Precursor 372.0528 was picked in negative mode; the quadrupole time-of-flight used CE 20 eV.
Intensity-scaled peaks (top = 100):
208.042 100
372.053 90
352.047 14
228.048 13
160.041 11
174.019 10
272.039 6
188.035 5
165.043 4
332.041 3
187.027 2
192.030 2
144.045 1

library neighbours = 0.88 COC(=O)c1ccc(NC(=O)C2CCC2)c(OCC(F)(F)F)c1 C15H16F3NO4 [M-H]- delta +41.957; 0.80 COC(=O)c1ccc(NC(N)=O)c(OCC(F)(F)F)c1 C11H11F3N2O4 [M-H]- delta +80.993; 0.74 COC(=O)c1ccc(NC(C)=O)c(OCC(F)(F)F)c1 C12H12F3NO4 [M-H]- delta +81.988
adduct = [M-H]-
neutral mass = 373.0596
formula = C16H14F3NO4S
groups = ester; amide; methoxy; benzene ring; thiophene; trifluoromethyl
smiles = COC(=O)c1ccc(NC(=O)Cc2ccsc2)c(OCC(F)(F)F)c1
